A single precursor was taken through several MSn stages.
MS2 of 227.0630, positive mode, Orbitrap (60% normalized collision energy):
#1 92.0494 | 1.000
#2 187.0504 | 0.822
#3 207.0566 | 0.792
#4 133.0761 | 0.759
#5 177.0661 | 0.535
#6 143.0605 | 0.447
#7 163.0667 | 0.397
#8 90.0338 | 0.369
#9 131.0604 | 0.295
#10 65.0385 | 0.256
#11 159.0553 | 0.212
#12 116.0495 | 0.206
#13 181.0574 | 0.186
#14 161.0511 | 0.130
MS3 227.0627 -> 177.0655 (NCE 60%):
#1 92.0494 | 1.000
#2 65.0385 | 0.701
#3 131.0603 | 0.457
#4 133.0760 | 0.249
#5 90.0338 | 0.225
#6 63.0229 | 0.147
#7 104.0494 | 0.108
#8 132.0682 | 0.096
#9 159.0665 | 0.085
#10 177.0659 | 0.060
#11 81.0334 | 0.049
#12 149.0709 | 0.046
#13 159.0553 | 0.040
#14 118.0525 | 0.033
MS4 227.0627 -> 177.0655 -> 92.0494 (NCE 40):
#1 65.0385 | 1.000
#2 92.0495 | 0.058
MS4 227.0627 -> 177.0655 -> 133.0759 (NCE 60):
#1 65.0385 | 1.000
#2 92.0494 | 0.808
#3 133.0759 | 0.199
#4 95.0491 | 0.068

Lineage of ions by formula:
C10H9F2N2O2+ -(CF2)-> C9H9N2O2+ -(CO2)-> C8H9N2+
{"adduct": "[M+H]+", "formula": "C10H8F2N2O2", "smiles": "Cn1c(C(F)F)nc2cc(C(=O)O)ccc21"}
